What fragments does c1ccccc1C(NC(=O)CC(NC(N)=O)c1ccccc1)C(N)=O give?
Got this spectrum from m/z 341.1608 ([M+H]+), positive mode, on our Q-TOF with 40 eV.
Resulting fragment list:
MZ:
77.0384 79.0544 103.0532 106.0653 131.0497 132.0469 134.0605 149.0709
rel. int.:
0.02 0.06 0.03 1.00 0.31 0.13 0.31 0.15
assignment:
[C6H5+] [C6H7+] [C8H7+] [C7H8N+] [C9H7O+] - [C8H8NO+] [C8H9N2O+]
Collision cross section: 184.7
